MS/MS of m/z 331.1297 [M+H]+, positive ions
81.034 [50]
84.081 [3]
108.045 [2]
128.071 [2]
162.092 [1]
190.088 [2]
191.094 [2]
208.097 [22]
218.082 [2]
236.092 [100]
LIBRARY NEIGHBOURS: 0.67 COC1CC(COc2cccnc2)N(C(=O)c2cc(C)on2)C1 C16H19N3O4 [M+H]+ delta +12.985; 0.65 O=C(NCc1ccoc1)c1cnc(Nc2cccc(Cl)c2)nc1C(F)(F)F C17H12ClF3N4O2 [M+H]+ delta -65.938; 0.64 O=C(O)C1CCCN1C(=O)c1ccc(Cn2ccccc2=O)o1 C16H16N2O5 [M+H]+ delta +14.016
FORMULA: C17H18N2O5
FRAGMENTS: 236.092 C12H14NO4+, 208.097 C11H14NO3+, 81.034 C5H5O+
RDBE: 10
SMILES: O=C(O)C1CCCN(C(=O)c2ccc(Cn3ccccc3=O)o2)C1
NAME: 1-{5-[(2-oxo-1,2-dihydropyridin-1-yl)methyl]furan-2-carbonyl}piperidine-3-carboxylic acid
INSTRUMENT: Bruker timsTOF Pro 2
COLLISION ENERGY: stepped 20/40/60 eV
CCS: 171.0
